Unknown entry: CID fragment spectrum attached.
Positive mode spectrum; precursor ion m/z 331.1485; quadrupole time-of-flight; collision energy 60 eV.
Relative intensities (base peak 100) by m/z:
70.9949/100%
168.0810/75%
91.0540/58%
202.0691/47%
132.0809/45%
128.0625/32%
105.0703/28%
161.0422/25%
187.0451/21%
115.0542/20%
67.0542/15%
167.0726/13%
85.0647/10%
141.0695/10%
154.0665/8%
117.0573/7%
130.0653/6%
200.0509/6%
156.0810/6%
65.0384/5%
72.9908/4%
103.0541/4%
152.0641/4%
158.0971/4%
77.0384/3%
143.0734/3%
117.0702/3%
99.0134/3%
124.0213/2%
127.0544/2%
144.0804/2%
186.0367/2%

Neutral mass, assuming [M+H]+: 331.1485 - 1.0073 = 330.1412 Da.
Exam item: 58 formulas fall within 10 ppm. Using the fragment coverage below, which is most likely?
C15H23FN2O3S -0.4 ppm, 80%
C16H27O3PS -1.9 ppm, 70%
C9H24FN6O2PS +2.8 ppm, 66%
C18H22N2O2S +3.1 ppm, 96%
C8H20F2N8O2S +4.3 ppm, 74%
Top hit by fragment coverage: C18H22N2O2S [+3.1 ppm, RDBE 9]
Peak-by-peak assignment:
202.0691 C12H12NS+, loss of C6H11NO2
187.0451 C11H9NS+, loss of C7H14NO2
105.0703 C8H9+, loss of C10H14N2O2S
91.0540 C7H7+, loss of C11H16N2O2S; benzyl/tropylium
67.0542 C5H7+, loss of C13H16N2O2S
Candidate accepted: O=C(NCc1csc(CCc2ccccc2)n1)C1CCOCC1, C18H22N2O2S.
